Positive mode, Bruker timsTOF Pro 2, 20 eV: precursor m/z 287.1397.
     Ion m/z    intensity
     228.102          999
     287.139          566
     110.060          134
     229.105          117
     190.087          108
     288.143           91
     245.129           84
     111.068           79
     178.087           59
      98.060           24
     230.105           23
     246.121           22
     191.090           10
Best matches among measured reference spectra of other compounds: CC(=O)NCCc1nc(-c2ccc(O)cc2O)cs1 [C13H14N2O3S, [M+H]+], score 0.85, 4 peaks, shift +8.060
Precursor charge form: [M+H]+
Formulas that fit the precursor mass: C16H18N2O3 (+2.4 ppm), C13H25ClF2S (-3.3 ppm), C16H18F4 (-7.1 ppm); 30 CHNOPSFCl formulas within 10 ppm
What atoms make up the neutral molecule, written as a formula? C16H18N2O3
Label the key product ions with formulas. 245.129 C14H17N2O2+; 190.087 C11H12NO2+; 110.060 C6H8NO+
Neutral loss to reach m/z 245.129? C2H2O
functional_groups: carboxylic acid, aniline nitrogen, benzene ring
Write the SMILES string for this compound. N1(Cc2oc(C)nc2C)CCCc2c(C(=O)O)cccc21
Known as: 1-[(2,4-dimethyl-1,3-oxazol-5-yl)methyl]-1,2,3,4-tetrahydroquinoline-5-carboxylic acid
